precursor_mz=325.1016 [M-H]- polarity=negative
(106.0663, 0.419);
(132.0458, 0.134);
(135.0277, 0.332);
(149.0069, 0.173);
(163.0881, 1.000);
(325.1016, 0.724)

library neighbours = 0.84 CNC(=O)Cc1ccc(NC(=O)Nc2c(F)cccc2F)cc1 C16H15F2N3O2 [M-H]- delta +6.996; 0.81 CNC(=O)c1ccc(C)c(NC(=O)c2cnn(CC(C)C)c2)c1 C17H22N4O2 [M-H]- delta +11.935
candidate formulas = C18H18N2O2S (-0.1 ppm), C13H21F2O5P (-1.8 ppm), C20H16F2O2 (-9.1 ppm); 65 CHNOPSFCl formulas within 10 ppm
formula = C18H18N2O2S
fragments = 163.0881 C9H11N2O-, 149.0069 C8H5OS-, 135.0277 C8H7S-, 132.0458 C8H6NO-, 106.0663 C7H8N-
groups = amide; thioether; benzene ring
smiles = CNC(=O)Cc1ccccc1NC(=O)C1CSc2ccccc21
name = N-{2-[(methylcarbamoyl)methyl]phenyl}-2,3-dihydro-1-benzothiophene-3-carboxamide
instrument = Bruker timsTOF Pro 2
collision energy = 20 eV
ccs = 187.8
